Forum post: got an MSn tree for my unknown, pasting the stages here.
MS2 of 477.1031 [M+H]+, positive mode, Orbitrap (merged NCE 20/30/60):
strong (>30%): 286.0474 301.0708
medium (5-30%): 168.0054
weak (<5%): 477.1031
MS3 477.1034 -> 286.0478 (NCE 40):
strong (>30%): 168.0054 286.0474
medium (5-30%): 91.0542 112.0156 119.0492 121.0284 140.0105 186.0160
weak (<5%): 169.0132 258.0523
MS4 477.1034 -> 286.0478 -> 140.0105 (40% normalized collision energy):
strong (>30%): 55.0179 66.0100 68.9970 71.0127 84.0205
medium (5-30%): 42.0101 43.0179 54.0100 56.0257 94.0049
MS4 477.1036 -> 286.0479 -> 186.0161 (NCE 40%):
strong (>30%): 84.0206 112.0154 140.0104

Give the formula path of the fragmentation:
C22H21O12+ -(C7H11O6)-> C15H10O6+ -(C9H6O2)-> C6H4O4+
Elemental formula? C22H20O12. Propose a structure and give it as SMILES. COc1c(OC2OC(C(=O)O)C(O)C(O)C2O)cc2oc(-c3ccccc3O)cc(=O)c2c1O.
